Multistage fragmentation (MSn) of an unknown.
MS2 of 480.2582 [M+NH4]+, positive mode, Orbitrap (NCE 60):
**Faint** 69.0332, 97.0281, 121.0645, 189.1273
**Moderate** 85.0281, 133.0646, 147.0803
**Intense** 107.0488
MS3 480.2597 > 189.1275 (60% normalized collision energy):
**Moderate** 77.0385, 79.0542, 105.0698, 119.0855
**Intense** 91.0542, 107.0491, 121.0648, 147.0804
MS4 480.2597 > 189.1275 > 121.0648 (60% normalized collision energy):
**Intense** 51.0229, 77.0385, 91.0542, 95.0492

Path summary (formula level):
C25H38NO8+ -(C12H21NO7)-> C13H17O+ -(C5H8)-> C8H9O+
FORMULA: C25H34O8
NP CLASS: Shikimates and Phenylpropanoids > Diarylheptanoids > Linear diarylheptanoids
NAME: (2r,3r,4s,5s,6r)-2-[1,7-bis(4-hydroxyphenyl)heptan-3-yloxy]-6-(hydroxymethyl)oxane-3,4,5-triol
SMILES: c1cc(O)ccc1CCC(CCCCc1ccc(O)cc1)OC1OC(CO)C(O)C(O)C1O
REPORTED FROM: Parthenocissus tricuspidata, Acer maximowiczianum and 3 more
